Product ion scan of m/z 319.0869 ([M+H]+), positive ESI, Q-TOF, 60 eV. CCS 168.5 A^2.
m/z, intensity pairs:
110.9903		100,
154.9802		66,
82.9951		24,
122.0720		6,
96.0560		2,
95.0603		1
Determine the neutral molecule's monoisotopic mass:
318.0787
Neutral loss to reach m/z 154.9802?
C8H12N4
So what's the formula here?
C14H14N4O3S
Substance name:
5-[4-(pyrimidin-2-yl)piperazine-1-carbonyl]thiophene-2-carboxylic acid
SMILES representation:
O=C(O)c1ccc(C(=O)N2CCN(c3ncccn3)CC2)s1
